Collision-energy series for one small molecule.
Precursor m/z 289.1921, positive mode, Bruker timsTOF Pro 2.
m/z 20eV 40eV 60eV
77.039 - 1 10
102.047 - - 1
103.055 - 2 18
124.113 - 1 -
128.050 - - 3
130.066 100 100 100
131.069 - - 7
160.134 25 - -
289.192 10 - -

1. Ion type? [M+H]+
2. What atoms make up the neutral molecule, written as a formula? C17H24N2O2
3. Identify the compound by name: 1-(1-hydroxy-2-{[(1H-indol-6-yl)methyl](methyl)amino}ethyl)cyclopentan-1-ol
4. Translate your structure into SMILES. CN(Cc1ccc2cc[nH]c2c1)CC(O)C1(O)CCCC1
